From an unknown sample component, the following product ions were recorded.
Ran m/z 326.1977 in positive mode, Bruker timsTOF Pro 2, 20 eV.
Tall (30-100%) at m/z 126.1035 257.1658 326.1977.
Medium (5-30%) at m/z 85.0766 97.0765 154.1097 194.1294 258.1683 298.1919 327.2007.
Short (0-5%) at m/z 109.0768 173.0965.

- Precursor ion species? [M+H]+
- State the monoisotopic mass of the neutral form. 325.1903
- Molecular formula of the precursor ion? C18H24N5O+
- Interpreted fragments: 257.1658 C16H21N2O+; 154.1097 C6H12N5+; 85.0766 C4H9N2+
- What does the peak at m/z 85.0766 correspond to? C4H9N2+
- What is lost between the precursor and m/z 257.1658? C2H3N3
- Identify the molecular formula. C18H23N5O
- Double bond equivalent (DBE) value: 10
- Substructures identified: amide; primary amine; benzene ring; pyrrolidine
- Which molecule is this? 1-[(3R,4S)-3-amino-4-(1H-1,2,3-triazol-1-yl)pyrrolidin-1-yl]-2-(3-phenylcyclobutyl)ethan-1-one
- 2D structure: c1cccc(C2CC(CC(=O)N3CC(N)C(n4ccnn4)C3)C2)c1
